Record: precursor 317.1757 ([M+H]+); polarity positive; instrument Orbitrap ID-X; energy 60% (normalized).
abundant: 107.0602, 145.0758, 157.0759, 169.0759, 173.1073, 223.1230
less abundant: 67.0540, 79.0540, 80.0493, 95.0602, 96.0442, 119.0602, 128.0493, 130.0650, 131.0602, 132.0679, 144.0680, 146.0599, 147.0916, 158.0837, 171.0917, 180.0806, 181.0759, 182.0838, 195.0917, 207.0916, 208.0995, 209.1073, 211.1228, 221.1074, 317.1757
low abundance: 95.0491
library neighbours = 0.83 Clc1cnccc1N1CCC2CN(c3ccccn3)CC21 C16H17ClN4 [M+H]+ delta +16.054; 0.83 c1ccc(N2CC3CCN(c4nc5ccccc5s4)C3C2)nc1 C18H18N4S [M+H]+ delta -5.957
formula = C20H20N4
fragments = 223.1230 C15H15N2+; 173.1073 C11H13N2+; 107.0602 C6H7N2+
smiles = c1ccc(N2CC3CCN(c4nccc5ccccc45)C3C2)nc1
